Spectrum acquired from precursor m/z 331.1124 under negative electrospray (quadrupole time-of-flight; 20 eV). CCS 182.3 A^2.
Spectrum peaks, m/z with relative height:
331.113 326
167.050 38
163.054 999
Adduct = [M-H]-
Candidate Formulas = C17H20N2O3S (+0.6 ppm), C14H24ClF3OS (+2.5 ppm), C12H21ClN6OS (+3.2 ppm), C11H21N6O2PS (+3.7 ppm), C14H18F6O2 (-4.3 ppm); 72 CHNOPSFCl formulas within 10 ppm
Formula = C17H20N2O3S
Fragments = 167.050 C12H7O-; 163.054 C5H11N2O2S-
Groups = amide, sulfonamide, benzene ring, pyrrolidine
Smiles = CS(=O)(=O)NC1CCN(C(=O)Cc2cccc3ccccc23)C1
